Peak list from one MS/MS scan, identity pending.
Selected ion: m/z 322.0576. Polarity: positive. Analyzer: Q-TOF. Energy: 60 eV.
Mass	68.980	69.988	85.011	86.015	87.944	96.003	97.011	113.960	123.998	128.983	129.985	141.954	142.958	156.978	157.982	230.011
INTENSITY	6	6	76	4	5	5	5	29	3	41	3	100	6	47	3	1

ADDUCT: [M+H]+
FORMULA: C15H15NO3S2
SMILES: CSc1ccsc1C(=O)Nc1ccc(CCC(=O)O)cc1
NAME: 3-{4-[3-(methylsulfanyl)thiophene-2-amido]phenyl}propanoic acid
